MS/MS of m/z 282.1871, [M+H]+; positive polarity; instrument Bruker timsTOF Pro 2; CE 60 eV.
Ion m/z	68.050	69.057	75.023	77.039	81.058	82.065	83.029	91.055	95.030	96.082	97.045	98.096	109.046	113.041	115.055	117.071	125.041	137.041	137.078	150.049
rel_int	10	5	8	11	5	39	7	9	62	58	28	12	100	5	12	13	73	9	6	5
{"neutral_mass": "281.1791", "precursor_ion": "C16H25FNO2+", "fragments": "125.041 C7H6FO+, 109.046 C7H6F+, 96.082 C6H10N+, 95.030 C6H4F+, 82.065 C5H8N+", "diagnostic_ions": "109.046 = fluorobenzyl, 77.039 = phenyl", "formula": "C16H24FNO2", "rdbe": "5", "groups": "alcohol; tertiary amine; benzene ring; piperidine; aryl fluoride", "smiles": "CC(C)(O)CCN1CCC(Oc2cccc(F)c2)CC1", "name": "4-[4-(3-fluorophenoxy)piperidin-1-yl]-2-methylbutan-2-ol"}
